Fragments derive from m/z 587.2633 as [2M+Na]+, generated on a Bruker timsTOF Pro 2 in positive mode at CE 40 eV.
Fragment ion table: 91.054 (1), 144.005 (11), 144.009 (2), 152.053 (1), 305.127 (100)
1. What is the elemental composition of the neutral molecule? C17H18N2O2
2. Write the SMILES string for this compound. O=C(c1cccnc1O)N1CCC(c2ccccc2)CC1
3. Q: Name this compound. 3-(4-phenylpiperidine-1-carbonyl)pyridin-2-ol
